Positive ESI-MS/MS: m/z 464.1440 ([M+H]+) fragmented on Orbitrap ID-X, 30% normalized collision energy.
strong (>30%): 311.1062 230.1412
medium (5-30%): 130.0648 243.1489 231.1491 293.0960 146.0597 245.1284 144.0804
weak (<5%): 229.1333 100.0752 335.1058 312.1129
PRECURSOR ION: C22H24F2N3O4S+
FRAGMENTS: 231.1491 C14H19N2O+; 230.1412 C14H18N2O+; 229.1333 C14H17N2O+; 130.0648 C9H8N+; 100.0752 C5H10NO+
FORMULA: C22H23F2N3O4S
SMILES: CCN(CC)C(=O)Cn1cc(S(=O)(=O)CC(=O)Nc2ccc(F)cc2F)c2ccccc21
